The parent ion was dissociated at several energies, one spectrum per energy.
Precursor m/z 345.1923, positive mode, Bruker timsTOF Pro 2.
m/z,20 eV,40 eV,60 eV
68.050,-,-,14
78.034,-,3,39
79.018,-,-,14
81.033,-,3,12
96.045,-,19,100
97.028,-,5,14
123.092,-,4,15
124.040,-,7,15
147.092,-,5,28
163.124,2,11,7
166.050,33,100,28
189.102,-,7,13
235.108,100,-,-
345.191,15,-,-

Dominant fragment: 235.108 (C12H15N2O3+) at low energy, 96.045 (C5H6NO+) at high energy.
Question: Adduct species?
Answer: [M+H]+
Question: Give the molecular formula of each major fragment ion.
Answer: 235.108 C12H15N2O3+; 189.102 C11H13N2O+; 166.050 C8H8NO3+; 163.124 C10H15N2+; 147.092 C9H11N2+; 124.040 C6H6NO2+; 123.092 C7H11N2+; 97.028 C5H5O2+
Question: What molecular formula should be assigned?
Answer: C18H24N4O3
Question: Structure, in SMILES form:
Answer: CC(=O)NCc1ccc(C(=O)N2CCCC2c2c(C)nn(C)c2C)o1
